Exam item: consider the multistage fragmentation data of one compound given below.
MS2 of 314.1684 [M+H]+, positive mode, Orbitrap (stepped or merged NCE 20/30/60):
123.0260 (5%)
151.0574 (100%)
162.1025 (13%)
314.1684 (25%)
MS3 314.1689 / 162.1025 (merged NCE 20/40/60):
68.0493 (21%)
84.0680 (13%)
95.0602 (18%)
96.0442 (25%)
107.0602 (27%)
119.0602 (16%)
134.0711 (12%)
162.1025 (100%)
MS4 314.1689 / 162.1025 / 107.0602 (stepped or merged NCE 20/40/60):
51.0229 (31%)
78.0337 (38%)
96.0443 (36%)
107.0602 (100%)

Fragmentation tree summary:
C18H24N3S+, minus C9H12S gives C9H12N3+, minus C3H5N gives C6H7N2+
{"formula": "C18H23N3S", "smiles": "c1ccc(N2CCN(Cc3csc4c3CCCC4)CC2)nc1", "name": "1-(PYRIDIN-2-YL)-4-[(4,5,6,7-TETRAHYDRO-1-BENZOTHIOPHEN-3-YL)METHYL]PIPERAZINE"}
